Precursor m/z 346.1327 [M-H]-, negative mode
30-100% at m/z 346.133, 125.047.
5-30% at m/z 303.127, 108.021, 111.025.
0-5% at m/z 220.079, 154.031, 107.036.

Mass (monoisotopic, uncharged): 347.1394. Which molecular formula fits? C16H18FN5O3. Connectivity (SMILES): NC(=O)c1ncn(C2CCN(C(=O)c3c(O)cccc3F)CC2)c1N. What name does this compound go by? 5-amino-1-[1-(2-fluoro-6-hydroxybenzoyl)piperidin-4-yl]-1H-imidazole-4-carboxamide. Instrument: Bruker timsTOF Pro 2. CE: 20/40/60 eV combined. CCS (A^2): 177.6.
